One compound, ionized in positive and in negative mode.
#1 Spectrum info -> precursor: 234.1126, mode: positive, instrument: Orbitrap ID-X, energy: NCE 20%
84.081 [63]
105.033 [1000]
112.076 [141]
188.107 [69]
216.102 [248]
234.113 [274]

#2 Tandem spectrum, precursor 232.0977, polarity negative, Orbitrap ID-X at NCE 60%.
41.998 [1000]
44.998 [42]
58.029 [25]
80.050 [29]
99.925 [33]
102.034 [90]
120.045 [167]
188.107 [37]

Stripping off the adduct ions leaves 233.1053 from 234.1126 as [M+H]+; 233.1050 from 232.0977 as [M-H]-.
- Neutral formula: C13H15NO3
- Dominant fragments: from the [M+H]+ precursor, 216.102 C13H14NO2+; 188.107 C12H14NO+; 112.076 C6H10NO+; 105.033 C7H5O+; 84.081 C5H10N+
- Name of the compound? 1-Benzoylpiperidine-3-carboxylic acid
- Assigned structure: O=C(O)C1CCCN(C(=O)c2ccccc2)C1
